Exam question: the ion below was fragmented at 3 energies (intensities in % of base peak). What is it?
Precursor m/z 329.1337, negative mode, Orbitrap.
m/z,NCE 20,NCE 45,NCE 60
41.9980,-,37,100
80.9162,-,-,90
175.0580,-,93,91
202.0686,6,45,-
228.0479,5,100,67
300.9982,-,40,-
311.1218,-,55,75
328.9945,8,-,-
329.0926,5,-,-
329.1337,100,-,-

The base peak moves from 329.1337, C18H21N2O2S-, at the lowest energy to 41.9980, CNO-, at the highest.
{"adduct": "[M-H]-", "formula": "C18H22N2O2S", "smiles": "Cc1c(Cc2ccccc2)sc(NC(=O)C(C)(C)C)c1C(N)=O"}
